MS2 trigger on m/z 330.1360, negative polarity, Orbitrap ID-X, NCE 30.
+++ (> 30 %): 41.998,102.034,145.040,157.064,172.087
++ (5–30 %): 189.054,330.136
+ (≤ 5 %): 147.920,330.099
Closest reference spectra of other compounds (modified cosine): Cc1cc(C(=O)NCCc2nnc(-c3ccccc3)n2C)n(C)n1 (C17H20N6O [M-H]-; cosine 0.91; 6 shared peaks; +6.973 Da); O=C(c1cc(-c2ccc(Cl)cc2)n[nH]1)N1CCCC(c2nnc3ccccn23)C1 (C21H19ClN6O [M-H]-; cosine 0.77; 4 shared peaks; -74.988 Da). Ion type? [M-H]-. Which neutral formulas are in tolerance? C19H17N5O (-0.1 ppm), C12H27Cl2N3O3 (+1.0 ppm), C16H26FNOS2 (-2.1 ppm); 22 CHNOPSFCl formulas within 5 ppm. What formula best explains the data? C19H17N5O. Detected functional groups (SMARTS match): amide, nitrile, benzene ring. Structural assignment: Cn1c(CCNC(=O)c2cccc(C#N)c2)nnc1-c1ccccc1.
